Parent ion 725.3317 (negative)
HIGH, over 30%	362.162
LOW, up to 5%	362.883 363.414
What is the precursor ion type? [2M-H]-
Enter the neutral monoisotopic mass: 363.1695
Elemental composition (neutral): C20H21N5O2
Can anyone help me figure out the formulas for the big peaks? 362.162 C20H20N5O2-
Instrument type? Bruker timsTOF Pro 2
Energy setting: 40 eV
CCS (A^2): 257.2
